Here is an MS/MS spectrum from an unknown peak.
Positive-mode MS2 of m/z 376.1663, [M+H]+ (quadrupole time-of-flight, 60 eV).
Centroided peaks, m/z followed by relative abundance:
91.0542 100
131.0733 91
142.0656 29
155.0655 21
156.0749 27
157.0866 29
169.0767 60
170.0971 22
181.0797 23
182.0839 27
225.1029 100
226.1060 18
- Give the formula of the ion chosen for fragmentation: C22H22N3O3+
- Peak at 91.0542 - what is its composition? C7H7+
- Loss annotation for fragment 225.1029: C8H9NO2
- Elemental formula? C22H21N3O3
- Degrees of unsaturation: 14
- What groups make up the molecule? ester, amide, benzene ring, pyrazole
- Structure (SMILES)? CC(=O)Nc1ccc(OC(=O)c2nn(-c3ccc(C)cc3)c3c2CCC3)cc1
